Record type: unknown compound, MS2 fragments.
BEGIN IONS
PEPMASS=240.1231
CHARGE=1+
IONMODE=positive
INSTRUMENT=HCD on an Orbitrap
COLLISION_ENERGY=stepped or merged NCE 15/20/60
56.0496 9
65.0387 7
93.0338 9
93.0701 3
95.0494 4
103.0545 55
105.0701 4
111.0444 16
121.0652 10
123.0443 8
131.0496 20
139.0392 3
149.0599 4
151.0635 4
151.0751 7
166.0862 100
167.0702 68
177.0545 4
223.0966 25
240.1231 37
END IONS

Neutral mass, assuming [M+H]+: 240.1231 - 1.0073 = 239.1158 Da.
How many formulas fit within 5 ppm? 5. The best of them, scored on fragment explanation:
C12H17NO4 +0.3 ppm, 93%
C10H19F2NOS +1.2 ppm, 30%
C7H18ClN5O2 +3.9 ppm, 69%
C6H18N5O3P +4.6 ppm, 90%
Most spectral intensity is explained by C12H17NO4; it sits at +0.3 ppm with RDBE 5.
Assign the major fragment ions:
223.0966 C12H15O4+, loss of ammonia (H3N)
167.0702 C9H11O3+, loss of C3H7NO
166.0862 C9H12NO2+, loss of C3H6O2
131.0496 C9H7O+, loss of C3H11NO3
103.0545 C8H7+, loss of C4H11NO4
Identify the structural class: Phenethylamines
What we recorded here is Methyldopate, with formula C12H17NO4 and SMILES CCOC(=O)C(C)(N)Cc1ccc(O)c(O)c1.
